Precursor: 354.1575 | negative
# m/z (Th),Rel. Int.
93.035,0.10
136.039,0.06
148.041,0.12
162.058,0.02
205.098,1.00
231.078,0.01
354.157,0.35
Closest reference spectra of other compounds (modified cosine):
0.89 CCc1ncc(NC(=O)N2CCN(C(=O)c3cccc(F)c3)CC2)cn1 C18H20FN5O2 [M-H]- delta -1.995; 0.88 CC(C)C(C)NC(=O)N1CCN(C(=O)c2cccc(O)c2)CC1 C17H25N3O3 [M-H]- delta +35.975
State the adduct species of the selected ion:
[M-H]-
Which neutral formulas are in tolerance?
C18H21N5O3 (+0.9 ppm), C15H22FN5O4 (-2.3 ppm), C8H22ClF4N9 (+7.0 ppm); 48 CHNOPSFCl formulas within 10 ppm
Give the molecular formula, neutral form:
C18H21N5O3
Key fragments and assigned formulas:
205.098 C11H13N2O2-; 148.041 C8H6NO2-; 93.035 C6H5O-
Assigned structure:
CCc1ncc(NC(=O)N2CCN(C(=O)c3cccc(O)c3)CC2)cn1
MS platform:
Bruker timsTOF Pro 2
Which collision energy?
20/40/60 eV combined
CCS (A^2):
197.0
